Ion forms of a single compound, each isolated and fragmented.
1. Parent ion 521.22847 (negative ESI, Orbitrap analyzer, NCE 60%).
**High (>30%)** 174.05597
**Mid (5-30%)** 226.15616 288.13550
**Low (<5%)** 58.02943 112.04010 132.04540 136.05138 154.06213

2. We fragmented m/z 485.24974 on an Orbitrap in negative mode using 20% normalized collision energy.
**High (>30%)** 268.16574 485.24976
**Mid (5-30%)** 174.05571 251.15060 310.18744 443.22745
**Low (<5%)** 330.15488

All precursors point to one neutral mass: 486.2591 from 521.22847 as [M+Cl]-, 486.2570 from 485.24974 as [M-H]-.
{"formula": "C24H34N6O5", "fragments": "from the [M-H]- precursor, 310.18744 C14H24N5O3-; 268.16574 C13H22N3O3-; 251.15060 C12H19N4O2-; 174.05571 C10H8NO2-", "smiles": "CC(=O)NC(CC(C)C)C(=O)NC(CCCN=C(N)N)C(=O)Nc1ccc2c(C)cc(=O)oc2c1", "name": "Ac-Leu-Arg-AMC"}
